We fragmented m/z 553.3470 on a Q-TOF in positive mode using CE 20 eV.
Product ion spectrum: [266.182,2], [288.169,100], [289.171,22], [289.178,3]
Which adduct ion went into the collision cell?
[2M+Na]+
Which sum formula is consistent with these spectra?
C14H23N3O2
